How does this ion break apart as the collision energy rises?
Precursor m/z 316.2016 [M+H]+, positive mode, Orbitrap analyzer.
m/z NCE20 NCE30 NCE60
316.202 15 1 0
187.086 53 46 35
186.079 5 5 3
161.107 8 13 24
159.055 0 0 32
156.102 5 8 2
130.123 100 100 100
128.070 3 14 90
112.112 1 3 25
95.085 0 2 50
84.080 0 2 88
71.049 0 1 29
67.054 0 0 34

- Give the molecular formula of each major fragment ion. 187.086 C11H11N2O+; 161.107 C10H13N2+; 159.055 C9H7N2O+; 130.123 C7H16NO+; 128.070 C6H10NO2+; 112.112 C7H14N+; 95.085 C7H11+; 84.080 C5H10N+
- Chemical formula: C18H25N3O2
- Enter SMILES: CCn1cc(NC(=O)N2CCCCC2CCO)c2ccccc21
- Name: N-(1-ethyl-1H-indol-3-yl)-2-(2-hydroxyethyl)piperidine-1-carboxamide
